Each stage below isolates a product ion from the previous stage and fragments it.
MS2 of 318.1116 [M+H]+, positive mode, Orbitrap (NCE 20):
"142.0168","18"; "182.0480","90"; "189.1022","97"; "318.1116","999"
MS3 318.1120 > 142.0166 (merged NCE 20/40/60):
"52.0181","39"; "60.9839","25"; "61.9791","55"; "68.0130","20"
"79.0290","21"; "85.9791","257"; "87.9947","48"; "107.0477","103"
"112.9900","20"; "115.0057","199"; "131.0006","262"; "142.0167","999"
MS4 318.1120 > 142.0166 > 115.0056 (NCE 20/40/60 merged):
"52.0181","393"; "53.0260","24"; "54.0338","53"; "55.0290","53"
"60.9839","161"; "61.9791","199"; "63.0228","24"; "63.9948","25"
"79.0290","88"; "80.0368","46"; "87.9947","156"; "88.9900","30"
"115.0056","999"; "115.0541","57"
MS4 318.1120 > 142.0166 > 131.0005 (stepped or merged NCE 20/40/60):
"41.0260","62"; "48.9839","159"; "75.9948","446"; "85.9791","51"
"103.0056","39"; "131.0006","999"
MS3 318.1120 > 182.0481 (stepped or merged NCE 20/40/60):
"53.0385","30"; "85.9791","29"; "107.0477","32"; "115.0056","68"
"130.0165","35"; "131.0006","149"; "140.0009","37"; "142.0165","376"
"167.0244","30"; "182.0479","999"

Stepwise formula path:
C15H17ClN5O+ -(C10H12N2O)-> C5H5ClN3+ -(CHN)-> C4H4ClN2+
C15H17ClN5O+ -(C7H8N2O)-> C8H9ClN3+
Question: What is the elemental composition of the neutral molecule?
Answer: C15H16ClN5O
Question: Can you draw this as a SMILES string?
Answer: O=c1ccc(C2CC2)nn1CC1CN(c2ncc(Cl)cn2)C1
Question: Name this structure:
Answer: 2-{[1-(5-chloropyrimidin-2-yl)azetidin-3-yl]methyl}-6-cyclopropyl-2,3-dihydropyridazin-3-one
